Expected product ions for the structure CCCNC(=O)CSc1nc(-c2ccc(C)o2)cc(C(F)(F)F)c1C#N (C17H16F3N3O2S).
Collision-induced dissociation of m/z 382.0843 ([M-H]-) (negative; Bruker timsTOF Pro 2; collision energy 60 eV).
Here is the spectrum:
peaks:
  253.0050: 100  # C11H4F3N2S-
  214.0005: 57
  260.9940: 51  # C12H3F2N2OS-
  181.9757: 40
  281.0000: 38  # C12H4F3N2OS-
  232.9991: 36  # C11H3F2N2S-
  212.9928: 28
  201.9815: 23  # C7HF3N2S-
  238.9900: 22  # C10H2F3N2S-
  209.0340: 21  # C10H4F3N2-
  234.0067: 15  # C11H4F2N2S-
  193.9941: 15  # C11H2N2S-
  226.9894: 15  # C9H2F3N2S-
  170.0287: 15
  207.0188: 13  # C10H2F3N2-
  229.0212: 12
Ion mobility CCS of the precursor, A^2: 181.9
